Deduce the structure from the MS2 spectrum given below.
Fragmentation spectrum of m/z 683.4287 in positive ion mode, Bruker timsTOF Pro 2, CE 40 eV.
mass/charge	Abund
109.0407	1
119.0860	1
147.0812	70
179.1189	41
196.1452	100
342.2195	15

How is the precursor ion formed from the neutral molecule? [2M+H]+. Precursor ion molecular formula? C40H55N6O4+. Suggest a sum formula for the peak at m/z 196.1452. C10H18N3O+. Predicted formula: C20H27N3O2. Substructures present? amide, benzene ring, pyrazole. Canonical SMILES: CCC(CC)n1nc(C(=O)NC2CCOc3c(C)cccc32)cc1C.
